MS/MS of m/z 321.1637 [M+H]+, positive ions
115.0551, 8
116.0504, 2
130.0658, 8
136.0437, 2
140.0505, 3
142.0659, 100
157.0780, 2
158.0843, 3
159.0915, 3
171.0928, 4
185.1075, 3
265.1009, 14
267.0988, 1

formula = C17H24N2O2S
fragments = 265.1009 C13H17N2O2S+; 171.0928 C11H11N2+; 159.0915 C10H11N2+; 142.0659 C10H8N+; 130.0658 C9H8N+
neutral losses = C4H8 (butene) to 265.1009
smiles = CC(C)(C)N(CCS(C)(=O)=O)Cc1ccc2ccccc2n1
instrument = Bruker timsTOF Pro 2
collision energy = 40 eV
ccs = 169.9
